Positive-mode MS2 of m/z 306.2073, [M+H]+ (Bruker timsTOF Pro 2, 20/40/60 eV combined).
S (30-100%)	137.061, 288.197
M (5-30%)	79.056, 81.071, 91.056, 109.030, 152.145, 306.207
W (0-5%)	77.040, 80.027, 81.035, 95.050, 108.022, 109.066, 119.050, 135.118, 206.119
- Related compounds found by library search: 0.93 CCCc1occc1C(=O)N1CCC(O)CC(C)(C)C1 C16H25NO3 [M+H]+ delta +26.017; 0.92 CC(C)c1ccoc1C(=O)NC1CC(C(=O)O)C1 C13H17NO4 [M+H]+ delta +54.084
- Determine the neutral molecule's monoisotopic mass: 305.1991
- Predicted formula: C18H27NO3
- Can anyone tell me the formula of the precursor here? C18H28NO3+
- Peak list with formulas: 288.197 C18H26NO2+; 152.145 C10H18N+; 137.061 C8H9O2+; 109.030 C6H5O2+; 91.056 C7H7+
- What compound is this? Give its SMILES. C1CC(C2CCCCC2O)N(C(=O)c2ccoc2CCC)C1
